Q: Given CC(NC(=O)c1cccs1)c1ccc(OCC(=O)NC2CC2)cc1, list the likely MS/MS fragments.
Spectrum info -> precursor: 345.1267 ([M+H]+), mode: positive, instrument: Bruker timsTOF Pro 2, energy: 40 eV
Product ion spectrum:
ion 77.040: 9 [C6H5+]; ion 86.098: 5; ion 91.056: 21; ion 110.991: 11 [C5H3OS+]; ion 121.065: 63 [C8H9O+]; ion 129.103: 100; ion 145.102: 8; ion 194.061: 10; ion 204.142: 4; ion 218.121: 19; ion 218.155: 16; ion 222.094: 5
CCS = 188.1
